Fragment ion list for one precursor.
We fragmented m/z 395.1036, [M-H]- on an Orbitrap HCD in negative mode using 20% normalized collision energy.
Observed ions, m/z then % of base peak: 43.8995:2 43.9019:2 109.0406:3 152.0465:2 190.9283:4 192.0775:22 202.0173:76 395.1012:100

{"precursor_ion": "C19H16ClN6O2-", "fragments": "202.0173 C10H5ClN3-; 192.0775 C9H10N3O2-", "formula": "C19H17ClN6O2", "rdbe": "14", "smiles": "CC(=O)c1cc(C(=O)NC(C)Cn2ccc(-c3ccc(C#N)c(Cl)c3)n2)[nH]n1"}
